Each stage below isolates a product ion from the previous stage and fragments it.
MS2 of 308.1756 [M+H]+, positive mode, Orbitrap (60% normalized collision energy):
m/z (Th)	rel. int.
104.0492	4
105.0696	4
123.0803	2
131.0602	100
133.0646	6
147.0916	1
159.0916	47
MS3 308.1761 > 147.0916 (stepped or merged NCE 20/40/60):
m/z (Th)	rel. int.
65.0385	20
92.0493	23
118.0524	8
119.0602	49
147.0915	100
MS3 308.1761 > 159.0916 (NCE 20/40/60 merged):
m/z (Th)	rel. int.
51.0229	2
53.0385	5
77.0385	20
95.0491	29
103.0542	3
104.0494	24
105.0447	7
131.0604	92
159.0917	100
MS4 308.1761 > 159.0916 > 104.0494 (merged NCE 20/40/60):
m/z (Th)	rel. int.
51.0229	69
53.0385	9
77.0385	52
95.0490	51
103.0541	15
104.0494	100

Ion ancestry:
C19H22N3O+ -(C10H11NO)-> C9H11N2+
C19H22N3O+ -(C9H11NO)-> C10H11N2+ -(C3H5N)-> C7H6N+
formula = C19H21N3O
name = N-[(1-ethyl-1H-indazol-3-yl)methyl]-3,5-dimethylbenzamide
smiles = CCn1nc(CNC(=O)c2cc(C)cc(C)c2)c2ccccc21
